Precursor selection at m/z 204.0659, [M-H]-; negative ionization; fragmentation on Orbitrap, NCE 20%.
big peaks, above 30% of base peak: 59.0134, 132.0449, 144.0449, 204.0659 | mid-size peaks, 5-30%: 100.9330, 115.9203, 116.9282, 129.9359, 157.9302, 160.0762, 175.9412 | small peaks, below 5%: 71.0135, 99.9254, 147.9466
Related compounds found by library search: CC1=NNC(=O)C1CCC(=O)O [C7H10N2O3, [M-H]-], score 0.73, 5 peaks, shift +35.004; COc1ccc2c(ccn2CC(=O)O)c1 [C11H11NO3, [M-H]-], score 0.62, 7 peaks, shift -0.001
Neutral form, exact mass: 205.0739
Anyone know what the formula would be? C11H11NO3
Note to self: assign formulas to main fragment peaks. 160.0762 C10H10NO-; 144.0449 C9H6NO-; 132.0449 C8H6NO-; 71.0135 C3H3O2-; 59.0134 C2H3O2-
Are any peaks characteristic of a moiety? 59.0134 = acetate or sugar cross-ring ion
What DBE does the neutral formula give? 7
Structure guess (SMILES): c1ccc2c(c1)C(CCC(=O)O)C(=O)N2
